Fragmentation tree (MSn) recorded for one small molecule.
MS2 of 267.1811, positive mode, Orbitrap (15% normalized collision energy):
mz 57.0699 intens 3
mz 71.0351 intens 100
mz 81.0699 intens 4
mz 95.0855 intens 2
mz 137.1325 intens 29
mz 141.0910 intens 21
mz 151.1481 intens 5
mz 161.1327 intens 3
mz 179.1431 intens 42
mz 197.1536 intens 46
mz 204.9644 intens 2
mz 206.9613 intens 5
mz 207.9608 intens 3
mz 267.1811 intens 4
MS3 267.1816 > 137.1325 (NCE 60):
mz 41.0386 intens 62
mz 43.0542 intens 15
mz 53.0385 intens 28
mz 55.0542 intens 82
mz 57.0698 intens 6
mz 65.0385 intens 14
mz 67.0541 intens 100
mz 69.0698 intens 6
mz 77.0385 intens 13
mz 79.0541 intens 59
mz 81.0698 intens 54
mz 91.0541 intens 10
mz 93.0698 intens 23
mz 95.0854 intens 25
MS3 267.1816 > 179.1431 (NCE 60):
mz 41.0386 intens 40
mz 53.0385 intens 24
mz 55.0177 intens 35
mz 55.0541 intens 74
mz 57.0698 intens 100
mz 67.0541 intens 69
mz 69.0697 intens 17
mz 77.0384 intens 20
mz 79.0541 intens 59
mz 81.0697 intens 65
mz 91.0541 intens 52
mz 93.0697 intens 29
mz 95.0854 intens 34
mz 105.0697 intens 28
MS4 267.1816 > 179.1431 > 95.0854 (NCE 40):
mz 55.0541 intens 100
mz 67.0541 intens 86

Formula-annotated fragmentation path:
C13H23N4O2+ -(C3H6N4O2)-> C10H17+
C13H23N4O2+ -(CH4N4O)-> C12H19O+ -(C5H8O)-> C7H11+
adduct: [M+H]+
formula: C13H22N4O2
smiles: CC(C)(C)C1CCC(CC(=O)O)(n2cnnn2)CC1
